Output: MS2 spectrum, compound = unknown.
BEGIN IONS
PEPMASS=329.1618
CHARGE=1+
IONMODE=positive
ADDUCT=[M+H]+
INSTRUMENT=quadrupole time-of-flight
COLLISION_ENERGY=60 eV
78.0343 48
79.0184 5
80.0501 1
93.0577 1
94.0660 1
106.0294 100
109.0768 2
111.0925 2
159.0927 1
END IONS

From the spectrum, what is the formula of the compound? C17H20N4O3
Anyone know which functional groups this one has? alcohol; tertiary amine; nitrile; piperidine; furan
Proposed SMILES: N#Cc1ccc(CN2CCCC(O)(Cc3nc(C4CC4)no3)C2)o1
